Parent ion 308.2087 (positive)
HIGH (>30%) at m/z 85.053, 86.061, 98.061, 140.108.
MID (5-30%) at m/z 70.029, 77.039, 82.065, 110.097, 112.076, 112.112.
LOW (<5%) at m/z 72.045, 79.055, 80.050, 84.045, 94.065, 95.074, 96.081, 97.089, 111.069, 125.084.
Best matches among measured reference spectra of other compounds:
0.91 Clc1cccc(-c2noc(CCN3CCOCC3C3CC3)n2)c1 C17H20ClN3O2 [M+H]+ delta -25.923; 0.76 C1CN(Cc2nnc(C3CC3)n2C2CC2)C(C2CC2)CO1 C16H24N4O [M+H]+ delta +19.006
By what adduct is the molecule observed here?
[M+H]+
Formula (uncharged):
C15H25N5O2
Best-matching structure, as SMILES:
N1(Cc2nnnn2CC2CCOCC2)CCOCC1C1CC1
Which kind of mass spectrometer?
Bruker timsTOF Pro 2
Which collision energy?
60 eV
CCS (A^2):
176.8
